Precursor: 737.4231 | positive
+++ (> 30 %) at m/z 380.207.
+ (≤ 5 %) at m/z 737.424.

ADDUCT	[2M+Na]+
FORMULA	C19H27N5O2
INSTRUMENT	Bruker timsTOF Pro 2
COLLISION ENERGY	20 eV
CCS	271.9
